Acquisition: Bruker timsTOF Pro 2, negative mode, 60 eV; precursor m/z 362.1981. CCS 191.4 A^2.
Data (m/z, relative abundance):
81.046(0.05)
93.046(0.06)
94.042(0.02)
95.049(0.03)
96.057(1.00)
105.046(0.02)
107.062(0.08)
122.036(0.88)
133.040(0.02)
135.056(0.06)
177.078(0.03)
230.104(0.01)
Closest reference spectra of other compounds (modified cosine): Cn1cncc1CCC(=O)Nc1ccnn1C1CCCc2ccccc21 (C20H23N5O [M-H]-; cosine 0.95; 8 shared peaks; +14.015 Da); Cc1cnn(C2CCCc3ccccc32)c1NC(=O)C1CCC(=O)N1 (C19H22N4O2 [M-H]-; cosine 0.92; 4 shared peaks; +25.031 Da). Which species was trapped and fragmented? [M-H]-. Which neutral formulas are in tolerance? C13H29N7O3S (+0.3 ppm), C21H25N5O (-1.5 ppm), C20H30ClN3O (-6.5 ppm), C15H27F2N5O3 (-7.8 ppm); 32 CHNOPSFCl formulas within 10 ppm. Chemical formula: C21H25N5O. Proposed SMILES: O=C(CCc1cncn1C)Nc1c(C)cnn1C1CCCc2ccccc21.
